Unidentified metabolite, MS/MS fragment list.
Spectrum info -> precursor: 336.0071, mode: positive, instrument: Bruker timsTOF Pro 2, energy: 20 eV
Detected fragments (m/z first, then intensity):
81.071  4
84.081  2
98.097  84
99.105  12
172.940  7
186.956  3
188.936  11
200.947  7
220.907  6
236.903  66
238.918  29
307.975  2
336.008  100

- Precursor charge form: [M+H-H2O]+
- Computed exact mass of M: 353.0097
- Which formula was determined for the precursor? C12H16BrFNO2S+
- List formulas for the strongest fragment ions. 238.918 C6H5BrFO2S+; 236.903 C6H3BrFO2S+; 98.097 C6H12N+
- State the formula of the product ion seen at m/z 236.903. C6H3BrFO2S+
- If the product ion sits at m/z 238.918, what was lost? C6H11N
- Anyone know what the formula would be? C12H17BrFNO3S
- Rings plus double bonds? 4
- Which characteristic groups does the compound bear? alcohol; sulfonamide; benzene ring; aryl fluoride; aryl bromide
- Best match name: 2-bromo-N-ethyl-4-fluoro-N-(2-hydroxy-2-methylpropyl)benzene-1-sulfonamide
- Structure, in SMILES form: CCN(CC(C)(C)O)S(=O)(=O)c1ccc(F)cc1Br
